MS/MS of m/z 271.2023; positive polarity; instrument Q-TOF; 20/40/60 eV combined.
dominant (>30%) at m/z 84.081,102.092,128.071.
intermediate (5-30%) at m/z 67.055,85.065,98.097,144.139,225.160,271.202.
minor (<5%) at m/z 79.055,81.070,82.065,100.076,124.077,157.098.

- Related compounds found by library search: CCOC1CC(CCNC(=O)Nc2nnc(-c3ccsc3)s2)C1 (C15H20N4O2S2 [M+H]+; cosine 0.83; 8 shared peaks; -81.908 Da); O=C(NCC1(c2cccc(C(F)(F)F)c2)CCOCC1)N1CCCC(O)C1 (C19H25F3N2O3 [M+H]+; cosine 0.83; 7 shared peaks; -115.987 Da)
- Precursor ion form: [M+H]+
- Neutral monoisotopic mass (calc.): 270.1943
- Proposed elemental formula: C14H26N2O3
- formula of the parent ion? C14H27N2O3+
- Putative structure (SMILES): OCC1CCCN1C(=O)NCCC1CC(OCC)C1
